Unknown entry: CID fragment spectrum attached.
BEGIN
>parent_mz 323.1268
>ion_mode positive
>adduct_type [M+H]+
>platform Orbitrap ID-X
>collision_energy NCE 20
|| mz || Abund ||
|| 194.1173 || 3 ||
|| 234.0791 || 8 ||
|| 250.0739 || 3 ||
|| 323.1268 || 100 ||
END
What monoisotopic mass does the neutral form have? 322.1197. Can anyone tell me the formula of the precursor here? C15H20ClN4O2+. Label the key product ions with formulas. 234.0791 C12H13ClN3+. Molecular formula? C15H19ClN4O2. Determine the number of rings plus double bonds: 8. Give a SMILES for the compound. CN1CC2(CC3CCC(C2)N3c2ncc(Cl)cn2)OCC1=O.
